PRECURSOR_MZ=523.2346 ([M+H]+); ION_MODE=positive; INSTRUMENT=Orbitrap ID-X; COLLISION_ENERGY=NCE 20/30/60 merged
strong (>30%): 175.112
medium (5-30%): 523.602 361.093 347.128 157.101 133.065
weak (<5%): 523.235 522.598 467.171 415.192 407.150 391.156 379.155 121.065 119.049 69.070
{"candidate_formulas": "C24H30N10O2S (-0.1 ppm), C15H36ClFN10O5S (+1.9 ppm), C30H34O8 (+3.7 ppm), C22H29F3N10S (+4.6 ppm); 175 CHNOPSFCl formulas within 5 ppm", "formula": "C30H34O8", "fragments": "415.192 C27H27O4+; 391.156 C24H23O5+; 379.155 C23H23O5+; 347.128 C22H19O4+; 175.112 C12H15O+; 157.101 C12H13+; 133.065 C9H9O+; 121.065 C8H9O+", "smiles": "C(C)(C)=CCc1cc(C2=C(OC)C(=O)OC2(Cc2ccc(O)c(CC=C(C)C)c2)C(=O)OC)cc(O)c1O"}
